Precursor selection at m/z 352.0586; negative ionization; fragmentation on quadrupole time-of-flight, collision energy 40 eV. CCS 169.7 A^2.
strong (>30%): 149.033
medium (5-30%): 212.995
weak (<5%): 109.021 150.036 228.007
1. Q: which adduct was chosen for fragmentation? [M-H]-
2. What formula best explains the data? C12H14F3N3O4S
3. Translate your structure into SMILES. COCC(NS(=O)(=O)c1cn(C)nc1C(F)(F)F)c1ccco1
